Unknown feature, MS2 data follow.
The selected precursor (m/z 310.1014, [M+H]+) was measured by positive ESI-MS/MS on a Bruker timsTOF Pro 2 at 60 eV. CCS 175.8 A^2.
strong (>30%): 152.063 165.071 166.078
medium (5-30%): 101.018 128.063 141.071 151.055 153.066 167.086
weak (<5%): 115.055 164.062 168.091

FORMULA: C17H15N3OS
SMILES: Cc1nnsc1C(=O)NC(c1ccccc1)c1ccccc1
